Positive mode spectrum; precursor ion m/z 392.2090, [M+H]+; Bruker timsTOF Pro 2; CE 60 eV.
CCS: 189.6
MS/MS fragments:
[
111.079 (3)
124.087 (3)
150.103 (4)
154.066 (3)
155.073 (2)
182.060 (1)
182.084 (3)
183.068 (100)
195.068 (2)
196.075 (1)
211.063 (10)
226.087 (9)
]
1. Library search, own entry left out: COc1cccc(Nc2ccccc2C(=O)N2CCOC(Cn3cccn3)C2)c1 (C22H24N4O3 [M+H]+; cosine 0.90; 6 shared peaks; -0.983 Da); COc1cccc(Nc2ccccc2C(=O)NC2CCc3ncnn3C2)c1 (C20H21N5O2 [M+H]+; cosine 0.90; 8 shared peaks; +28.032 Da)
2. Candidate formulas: C10H28F2N9O3P (-0.9 ppm), C22H25N5O2 (+2.3 ppm), C14H29N7O4S (+4.0 ppm), C14H30ClN9S (-4.1 ppm), C17H26ClN9 (+4.5 ppm); 63 CHNOPSFCl formulas within 10 ppm
3. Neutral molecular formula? C22H25N5O2
4. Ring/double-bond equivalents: 13
5. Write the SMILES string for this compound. CCc1nc2n(n1)CC(NC(=O)c1ccccc1Nc1ccc(OC)cc1)CC2
6. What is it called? N-{2-ethyl-5H,6H,7H,8H-[1,2,4]triazolo[1,5-a]pyridin-6-yl}-2-[(4-methoxyphenyl)amino]benzamide
